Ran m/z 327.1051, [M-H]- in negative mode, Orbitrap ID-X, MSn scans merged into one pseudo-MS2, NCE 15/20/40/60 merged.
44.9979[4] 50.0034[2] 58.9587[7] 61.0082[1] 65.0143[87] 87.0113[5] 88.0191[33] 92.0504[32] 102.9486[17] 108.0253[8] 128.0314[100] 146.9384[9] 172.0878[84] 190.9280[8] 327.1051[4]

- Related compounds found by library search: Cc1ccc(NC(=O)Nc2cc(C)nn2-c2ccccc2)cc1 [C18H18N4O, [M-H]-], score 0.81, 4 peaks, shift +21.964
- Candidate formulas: C11H24N2O5S2 (-0.9 ppm), C10H20N2O10 (+1.8 ppm), C17H14F2N4O (-3.6 ppm), C17H19F3OS (+4.6 ppm); 32 CHNOPSFCl formulas within 5 ppm
- Formula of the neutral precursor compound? C17H14F2N4O
- Top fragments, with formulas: 172.0878 C10H10N3-; 128.0314 C6H4F2N-; 108.0253 C6H3FN-; 92.0504 C6H6N-; 88.0191 C6H2N-
- Compute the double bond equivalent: 12
- Which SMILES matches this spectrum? Cc1cc(NC(=O)Nc2ccc(F)c(F)c2)n(-c2ccccc2)n1
